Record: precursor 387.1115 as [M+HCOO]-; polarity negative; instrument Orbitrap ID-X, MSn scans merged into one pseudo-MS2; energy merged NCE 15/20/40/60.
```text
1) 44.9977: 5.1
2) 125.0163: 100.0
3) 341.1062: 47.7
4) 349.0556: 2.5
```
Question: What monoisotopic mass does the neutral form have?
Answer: 342.1135
Question: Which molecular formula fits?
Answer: C19H19ClN2O2
Question: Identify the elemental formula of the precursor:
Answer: C20H20ClN2O4-
Question: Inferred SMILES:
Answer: CCN1C(=O)CCc2cc(NC(=O)Cc3ccccc3Cl)ccc21
